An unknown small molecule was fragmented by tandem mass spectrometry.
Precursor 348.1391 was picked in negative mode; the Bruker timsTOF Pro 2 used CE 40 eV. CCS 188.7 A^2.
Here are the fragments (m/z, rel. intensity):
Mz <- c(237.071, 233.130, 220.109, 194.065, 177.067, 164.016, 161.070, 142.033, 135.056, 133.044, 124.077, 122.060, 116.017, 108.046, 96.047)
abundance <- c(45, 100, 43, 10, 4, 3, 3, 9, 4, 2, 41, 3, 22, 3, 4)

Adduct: [M-H]-
Formula: C17H23N3O3S
Smiles: COc1nc(C)ccc1CNC(=O)C1CSCN1C(=O)C1CCC1
